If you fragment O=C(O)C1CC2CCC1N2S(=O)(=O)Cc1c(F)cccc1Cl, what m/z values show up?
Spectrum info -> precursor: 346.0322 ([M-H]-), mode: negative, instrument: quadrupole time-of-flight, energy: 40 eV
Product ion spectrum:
```
140.072 <100> "C7H10NO2-"
177.089 <8>
241.078 <10>
```
Ion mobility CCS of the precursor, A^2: 176.1
